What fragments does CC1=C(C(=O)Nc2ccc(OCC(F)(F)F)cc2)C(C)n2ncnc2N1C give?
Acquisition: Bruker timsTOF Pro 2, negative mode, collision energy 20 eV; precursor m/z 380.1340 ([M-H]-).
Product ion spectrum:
163.099 = 25 C8H11N4-; 189.079 = 27 C9H9N4O-; 190.048 = 4 C8H7F3NO-; 254.117 = 4; 297.123 = 40 C15H16F3N2O-; 380.134 = 100 C17H17F3N5O2-
CCS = 192.2
